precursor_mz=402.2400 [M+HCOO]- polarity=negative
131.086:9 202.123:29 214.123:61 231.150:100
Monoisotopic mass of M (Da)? 357.2416. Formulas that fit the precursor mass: C21H31N3O2 (+0.5 ppm), C18H32FN3O3 (-2.7 ppm), C16H32ClN7 (+2.9 ppm), C19H30F3N3 (+7.3 ppm); 21 CHNOPSFCl formulas within 10 ppm. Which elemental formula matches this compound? C21H31N3O2. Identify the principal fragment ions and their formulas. 231.150 C14H19N2O-, 214.123 C14H16NO-, 202.123 C13H16NO-, 131.086 C10H11-. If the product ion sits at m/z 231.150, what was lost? C8H13NO3. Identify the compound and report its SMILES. C1(CNC(=O)CCNC(=O)NC2CCCCC2)(c2ccccc2)CCC1. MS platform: Bruker timsTOF Pro 2. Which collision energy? 40 eV. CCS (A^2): 200.9.
